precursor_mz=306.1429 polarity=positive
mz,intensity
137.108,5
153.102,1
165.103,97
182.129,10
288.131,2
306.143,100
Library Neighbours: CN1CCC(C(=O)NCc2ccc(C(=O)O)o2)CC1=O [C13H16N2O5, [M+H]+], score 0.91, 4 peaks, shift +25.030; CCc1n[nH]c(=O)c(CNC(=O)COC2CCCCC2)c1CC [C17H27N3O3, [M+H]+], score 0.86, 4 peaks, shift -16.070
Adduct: [M+H]+
Neutral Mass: 305.1351
Formula: C13H18F3N3O2
Smiles: CCc1n[nH]c(=O)c(CNC(=O)C(C)C(F)(F)F)c1CC
Name: N-[(5,6-diethyl-3-oxo-2,3-dihydropyridazin-4-yl)methyl]-3,3,3-trifluoro-2-methylpropanamide
Instrument: Bruker timsTOF Pro 2
Collision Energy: 20 eV
Ccs: 163.4
